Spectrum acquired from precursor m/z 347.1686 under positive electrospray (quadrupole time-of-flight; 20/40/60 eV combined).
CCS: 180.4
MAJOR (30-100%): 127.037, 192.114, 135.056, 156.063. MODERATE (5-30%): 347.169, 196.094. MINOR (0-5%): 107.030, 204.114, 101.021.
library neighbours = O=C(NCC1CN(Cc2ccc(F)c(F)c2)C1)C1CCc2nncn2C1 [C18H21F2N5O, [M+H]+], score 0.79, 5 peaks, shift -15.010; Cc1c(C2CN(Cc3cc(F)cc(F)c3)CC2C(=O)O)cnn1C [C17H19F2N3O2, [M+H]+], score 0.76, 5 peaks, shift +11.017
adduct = [M+H]+
formula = C18H20F2N4O
rdbe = 10
groups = amide; tertiary amine; benzene ring; pyrazole; aryl fluoride
smiles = O=C(NCC1CCN1Cc1cc(F)ccc1F)c1n[nH]c2c1CCC2
